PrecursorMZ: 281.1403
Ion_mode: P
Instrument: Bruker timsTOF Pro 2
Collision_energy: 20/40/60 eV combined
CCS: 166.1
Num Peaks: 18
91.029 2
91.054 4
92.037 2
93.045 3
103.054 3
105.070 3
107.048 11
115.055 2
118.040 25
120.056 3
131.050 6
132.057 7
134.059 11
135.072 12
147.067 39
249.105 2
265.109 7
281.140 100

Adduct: [M+H]+. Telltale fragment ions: 91.054 = benzyl/tropylium. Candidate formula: C16H16N4O. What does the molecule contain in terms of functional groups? methoxy, aniline nitrogen, benzene ring, pyrimidine. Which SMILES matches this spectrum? COc1cccc2c1CCN(c1ncnc3[nH]ccc13)C2. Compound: 5-methoxy-2-{7H-pyrrolo[2,3-d]pyrimidin-4-yl}-1,2,3,4-tetrahydroisoquinoline.
